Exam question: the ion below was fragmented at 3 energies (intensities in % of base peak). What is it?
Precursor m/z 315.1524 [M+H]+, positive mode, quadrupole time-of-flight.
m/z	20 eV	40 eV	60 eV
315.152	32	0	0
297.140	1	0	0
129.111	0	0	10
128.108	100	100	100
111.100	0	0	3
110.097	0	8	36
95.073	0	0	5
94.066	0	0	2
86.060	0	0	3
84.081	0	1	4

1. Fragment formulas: 128.108 C7H14NO+, 110.097 C7H12N+
2. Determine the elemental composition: C15H20F2N2O3
3. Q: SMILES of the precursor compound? CC1CN(C(C)C(=O)Nc2ccccc2OC(F)F)CC1O
